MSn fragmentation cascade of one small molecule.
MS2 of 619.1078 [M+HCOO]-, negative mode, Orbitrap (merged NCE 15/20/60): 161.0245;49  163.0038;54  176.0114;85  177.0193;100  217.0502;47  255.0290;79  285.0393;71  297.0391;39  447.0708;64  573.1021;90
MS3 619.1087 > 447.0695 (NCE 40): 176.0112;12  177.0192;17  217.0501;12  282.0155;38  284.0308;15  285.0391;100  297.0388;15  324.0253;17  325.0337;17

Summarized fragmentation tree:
C31H23O14- -(C7H8O5)-> C24H15O9-
Proposed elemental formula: C30H22O12
Q: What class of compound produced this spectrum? Phenylpropanoids and polyketides > 2-arylbenzofuran flavonoids
Output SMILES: O=C1Oc2cc(O)c3c(c2C12c1c(O)cc(O)cc1OC2c1ccc(O)c(O)c1)OC(c1ccc(O)c(O)c1)C(O)C3
Natural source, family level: Pinaceae
